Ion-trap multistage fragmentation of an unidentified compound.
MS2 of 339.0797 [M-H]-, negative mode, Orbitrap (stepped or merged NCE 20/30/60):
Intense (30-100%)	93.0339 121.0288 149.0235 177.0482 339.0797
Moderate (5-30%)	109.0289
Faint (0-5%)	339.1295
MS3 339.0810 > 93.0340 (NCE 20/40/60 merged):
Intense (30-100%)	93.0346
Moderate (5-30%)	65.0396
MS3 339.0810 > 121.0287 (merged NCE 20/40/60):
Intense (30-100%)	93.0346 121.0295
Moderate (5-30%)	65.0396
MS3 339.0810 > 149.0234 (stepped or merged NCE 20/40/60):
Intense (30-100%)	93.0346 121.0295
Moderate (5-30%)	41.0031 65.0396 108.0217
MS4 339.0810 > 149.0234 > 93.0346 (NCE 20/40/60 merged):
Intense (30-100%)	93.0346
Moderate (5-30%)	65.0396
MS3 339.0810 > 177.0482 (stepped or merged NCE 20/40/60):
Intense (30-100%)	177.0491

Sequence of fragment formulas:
C18H15N2O3S- -(C12H10N2O2S)-> C6H5O-
C18H15N2O3S- -(C11H10N2OS)-> C7H5O2-
C18H15N2O3S- -(C10H10N2S)-> C8H5O3- -(C2O2)-> C6H5O-
C18H15N2O3S- -(C9H6O3)-> C9H9N2S-
Formula	C18H16N2O3S
Smiles	CCc1cccc2sc(NC(=O)C3COc4ccccc4O3)nc12
